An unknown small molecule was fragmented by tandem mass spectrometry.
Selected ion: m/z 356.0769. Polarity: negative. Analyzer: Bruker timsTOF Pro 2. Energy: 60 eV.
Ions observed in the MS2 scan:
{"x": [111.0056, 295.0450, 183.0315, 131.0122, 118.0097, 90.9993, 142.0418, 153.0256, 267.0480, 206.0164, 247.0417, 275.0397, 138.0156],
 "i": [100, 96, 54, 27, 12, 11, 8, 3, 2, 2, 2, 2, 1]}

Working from [M-H]-: M = 356.0769 + 1.0073 = 357.0842 Da.
Of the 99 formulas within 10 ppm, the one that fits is C17H10F3N5O (+1.2 ppm, RDBE 14).
Taking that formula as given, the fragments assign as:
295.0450 C15H5F2N4O-, loss of C2H4FN
131.0122 C6H2F3-, loss of C11H7N5O
111.0056 C6HF2-, loss of C11H8FN5O
90.9993 C6F-, loss of C11H9F2N5O
Pieces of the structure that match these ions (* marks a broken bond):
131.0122 *c1c(F)cc(F)cc1F
The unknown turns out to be N-[1-(4-cyanophenyl)-3-methyl-1H-1,2,4-triazol-5-yl]-2,4,6-trifluorobenzamide; its formula is C17H10F3N5O and its SMILES is Cc1nc(NC(=O)c2c(F)cc(F)cc2F)n(-c2ccc(C#N)cc2)n1.
